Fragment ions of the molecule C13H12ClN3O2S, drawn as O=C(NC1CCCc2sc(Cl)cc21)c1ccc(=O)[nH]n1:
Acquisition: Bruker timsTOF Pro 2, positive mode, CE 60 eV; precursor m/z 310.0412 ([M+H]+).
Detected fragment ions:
79.030 7.2 C4H3N2+
80.014 100.0 C4H2NO+
91.055 34.2
97.040 11.8 C4H5N2O+
121.012 2.7 C7H5S+
130.972 8.0 C5H4ClS+
134.018 5.7 C8H6S+
135.027 60.7 C8H7S+
136.035 53.9 C8H8S+
137.016 4.0
140.045 8.3 C5H6N3O2+
171.004 9.2 C8H8ClS+
CCS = 254.1
